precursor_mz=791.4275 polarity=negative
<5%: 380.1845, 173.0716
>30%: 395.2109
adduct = [2M-H]-
formula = C22H28N4O3
smiles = C1CC(NC(=O)c2cc(-c3ccc(OC)cc3)n[nH]2)CN1C(=O)C1CCCCC1
instrument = Bruker timsTOF Pro 2
collision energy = 20/40/60 eV combined
ccs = 293.8
